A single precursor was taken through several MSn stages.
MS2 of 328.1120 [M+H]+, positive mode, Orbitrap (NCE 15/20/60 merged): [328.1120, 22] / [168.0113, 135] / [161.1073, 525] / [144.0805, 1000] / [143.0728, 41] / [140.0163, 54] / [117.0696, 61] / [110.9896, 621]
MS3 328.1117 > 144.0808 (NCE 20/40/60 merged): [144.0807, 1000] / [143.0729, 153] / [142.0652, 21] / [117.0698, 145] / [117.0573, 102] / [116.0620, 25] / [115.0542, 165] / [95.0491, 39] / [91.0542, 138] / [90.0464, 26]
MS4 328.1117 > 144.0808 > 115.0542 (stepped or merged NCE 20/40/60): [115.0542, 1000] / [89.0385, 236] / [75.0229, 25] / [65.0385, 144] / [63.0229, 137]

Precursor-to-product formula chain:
C17H18N3O2S+ -(C7H8N2O2S)-> C10H10N+ -(CH3N)-> C9H7+
Which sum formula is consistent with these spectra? C17H17N3O2S
Assigned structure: O=C(CNC(=O)c1cccs1)NCCc1c[nH]c2ccccc12
